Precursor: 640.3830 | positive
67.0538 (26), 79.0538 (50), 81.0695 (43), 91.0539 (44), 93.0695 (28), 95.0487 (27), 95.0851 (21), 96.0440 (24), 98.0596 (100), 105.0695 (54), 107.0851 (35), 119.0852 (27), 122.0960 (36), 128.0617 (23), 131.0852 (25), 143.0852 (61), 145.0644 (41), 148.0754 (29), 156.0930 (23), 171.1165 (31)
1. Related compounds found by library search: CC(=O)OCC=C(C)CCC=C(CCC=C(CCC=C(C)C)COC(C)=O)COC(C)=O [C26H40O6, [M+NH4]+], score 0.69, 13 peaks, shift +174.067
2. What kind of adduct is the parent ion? [M+H]+
3. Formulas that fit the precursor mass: C29H57N3O10S (-1.2 ppm), C27H51F2N7O8 (-1.6 ppm), C33H49N7O6 (+2.0 ppm), C37H53NO8 (-2.2 ppm), C34H53F3N3O3P (-3.0 ppm); 148 CHNOPSFCl formulas within 5 ppm
4. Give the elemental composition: C37H53NO8
5. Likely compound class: Phenylpropanoids and polyketides > Macrolides and analogues > Milbemycins
6. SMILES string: CON=C1CC2(CC3CC(CC=C(C)CC(C)C=CC=C4COC5C(O)C(C)=CC(C(=O)O3)C45O)O2)OC(C(C)=CC(C)C)C1C
7. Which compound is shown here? Moxidectin
8. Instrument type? Orbitrap ID-X
9. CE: 60% (normalized)
